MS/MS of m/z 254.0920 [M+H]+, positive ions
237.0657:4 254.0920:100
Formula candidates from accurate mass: C14H11N3O2 (-1.6 ppm), C9H12ClN7 (+1.8 ppm), C7H11N9S (-4.3 ppm); 7 CHNOPSFCl formulas within 5 ppm
Elemental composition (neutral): C14H11N3O2
MS2 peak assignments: 237.0657 C14H9N2O2+
What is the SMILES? Cc1nn(-c2ccccc2)c2ncc(C(=O)O)cc12
MS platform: Orbitrap ID-X
CE: 20% (normalized)
